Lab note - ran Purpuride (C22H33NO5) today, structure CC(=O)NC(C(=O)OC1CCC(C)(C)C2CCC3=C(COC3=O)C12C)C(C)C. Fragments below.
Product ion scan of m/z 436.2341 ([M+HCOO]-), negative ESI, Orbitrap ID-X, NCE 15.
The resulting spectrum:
436.2321 (65) 140.0715 (314) [C7H10NO2-] 44.9978 (999) [CHO2-]
